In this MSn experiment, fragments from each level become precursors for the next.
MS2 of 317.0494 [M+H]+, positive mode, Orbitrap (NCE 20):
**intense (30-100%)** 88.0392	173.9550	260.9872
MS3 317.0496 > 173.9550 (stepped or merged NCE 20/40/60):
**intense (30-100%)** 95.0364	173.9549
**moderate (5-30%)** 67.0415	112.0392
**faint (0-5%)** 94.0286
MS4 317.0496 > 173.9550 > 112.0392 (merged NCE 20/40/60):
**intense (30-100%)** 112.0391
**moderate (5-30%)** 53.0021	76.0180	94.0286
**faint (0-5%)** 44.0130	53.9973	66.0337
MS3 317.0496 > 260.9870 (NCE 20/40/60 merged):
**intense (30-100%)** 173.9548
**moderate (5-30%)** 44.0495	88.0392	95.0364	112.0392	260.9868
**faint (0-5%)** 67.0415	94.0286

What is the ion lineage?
C12H18BrN2O3+ -(C7H13NO2)-> C5H5BrNO+
C12H18BrN2O3+ -(C4H8)-> C8H10BrN2O3+
FORMULA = C12H17BrN2O3
SMILES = CC(C)(C)OC(=O)NCCOc1cncc(Br)c1
